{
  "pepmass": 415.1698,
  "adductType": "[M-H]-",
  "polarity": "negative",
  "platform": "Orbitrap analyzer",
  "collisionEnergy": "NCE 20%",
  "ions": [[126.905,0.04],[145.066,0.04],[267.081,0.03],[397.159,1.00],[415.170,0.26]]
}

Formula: C22H28N2O4S
Smiles: CCN(CC)S(=O)(=O)c1ccc(CNC(=O)C2(O)CCc3ccccc3C2)cc1
